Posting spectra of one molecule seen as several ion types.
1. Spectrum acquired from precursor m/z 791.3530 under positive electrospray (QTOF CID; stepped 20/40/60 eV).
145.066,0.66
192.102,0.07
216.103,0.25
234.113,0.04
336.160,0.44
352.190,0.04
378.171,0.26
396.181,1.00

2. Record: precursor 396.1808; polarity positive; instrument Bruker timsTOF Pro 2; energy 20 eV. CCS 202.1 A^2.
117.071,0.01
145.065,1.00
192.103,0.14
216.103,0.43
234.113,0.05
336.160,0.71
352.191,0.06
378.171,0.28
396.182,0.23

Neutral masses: 395.1729 from 791.3530 as [2M+H]+; 395.1735 from 396.1808 as [M+H]+.
{"formula": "C23H25NO5", "fragments": "from the [M+H]+ precursor, 378.171 C23H24NO4+; 336.160 C21H22NO3+; 216.103 C13H14NO2+; 192.103 C11H14NO2+; 145.065 C10H9O+", "smiles": "c1c2c(cc(OC)c1OC)C(CC(=O)O)N(C(=O)c1ccc3c(c1)CCC3)CC2"}
